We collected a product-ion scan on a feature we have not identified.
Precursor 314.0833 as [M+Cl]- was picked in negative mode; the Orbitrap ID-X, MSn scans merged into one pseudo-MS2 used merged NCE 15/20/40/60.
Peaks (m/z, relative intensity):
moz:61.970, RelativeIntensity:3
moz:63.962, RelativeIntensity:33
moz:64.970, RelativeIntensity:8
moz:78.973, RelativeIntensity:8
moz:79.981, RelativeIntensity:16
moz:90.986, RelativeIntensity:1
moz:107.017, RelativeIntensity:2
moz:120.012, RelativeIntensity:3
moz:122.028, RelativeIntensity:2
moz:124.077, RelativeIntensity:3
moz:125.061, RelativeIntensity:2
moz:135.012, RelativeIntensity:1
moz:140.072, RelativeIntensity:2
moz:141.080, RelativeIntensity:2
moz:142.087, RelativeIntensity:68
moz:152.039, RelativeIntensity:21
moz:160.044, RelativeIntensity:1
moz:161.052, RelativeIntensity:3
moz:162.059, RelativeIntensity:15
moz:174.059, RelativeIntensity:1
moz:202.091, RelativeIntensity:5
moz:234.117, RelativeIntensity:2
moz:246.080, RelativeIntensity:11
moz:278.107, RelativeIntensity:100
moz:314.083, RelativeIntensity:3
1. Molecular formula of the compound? C11H21NO5S
2. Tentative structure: COCC(C)S(=O)(=O)NC1CCC(C(=O)O)CC1
